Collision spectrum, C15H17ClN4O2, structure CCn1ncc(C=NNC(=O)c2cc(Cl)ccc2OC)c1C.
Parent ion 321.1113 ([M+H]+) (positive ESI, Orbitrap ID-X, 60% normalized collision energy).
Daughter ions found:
<peaks>
'54.034': 6
'79.041': 6 "C5H5N+"
'81.044': 9 "C4H5N2+"
'83.060': 6 "C4H7N2+"
'108.055': 40 "C5H6N3+"
'111.091': 10 "C6H11N2+"
'113.015': 6 "C6H6Cl+"
'119.060': 8 "C7H7N2+"
'125.986': 9
'136.087': 14 "C7H10N3+"
'139.006': 10
'169.005': 100 "C8H6ClO2+"
</peaks>
